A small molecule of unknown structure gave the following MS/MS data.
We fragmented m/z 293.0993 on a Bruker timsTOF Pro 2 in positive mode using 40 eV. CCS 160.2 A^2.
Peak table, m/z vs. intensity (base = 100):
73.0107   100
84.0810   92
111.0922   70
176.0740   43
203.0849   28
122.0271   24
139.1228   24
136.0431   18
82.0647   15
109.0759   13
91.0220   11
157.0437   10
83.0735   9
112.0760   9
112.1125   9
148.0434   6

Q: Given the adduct [M+H]+, what is the neutral mass? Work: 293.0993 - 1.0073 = 292.0920 Da.
Candidate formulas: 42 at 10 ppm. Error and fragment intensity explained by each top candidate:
C9H14F2N6OS +0.8 ppm, 100%
C11H20N2O3S2 +1.7 ppm, 100%
C12H13FN6S +4.7 ppm, 93%
C7H19F2N4O2PS -4.8 ppm, 90%
C9H17FN6S2 -6.8 ppm, 82%
Fragment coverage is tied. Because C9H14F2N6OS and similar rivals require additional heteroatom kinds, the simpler C11H20N2O3S2 is chosen (+1.7 ppm; RDBE 3).
Observed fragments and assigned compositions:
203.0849 C8H15N2O2S+, loss of C3H6OS
176.0740 C7H14NO2S+, loss of C4H7NOS
139.1228 C8H15N2+, loss of C3H6O3S2
122.0271 C3H8NO2S+, loss of C8H13NOS
111.0922 C6H11N2+, loss of C5H10O3S2
84.0810 C5H10N+, loss of C6H11NO3S2; tetrahydropyridinium (piperidine type)
73.0107 C3H5S+, loss of C8H16N2O3S
Annotated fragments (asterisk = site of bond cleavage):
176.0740 *C1CCCN(S(=O)(=O)CC)C1
84.0810 *C1CCCN(*)C1
73.0107 *C1CSC1
Match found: C11H20N2O3S2 / CCS(=O)(=O)N1CCCC(C(=O)NC2CSC2)C1
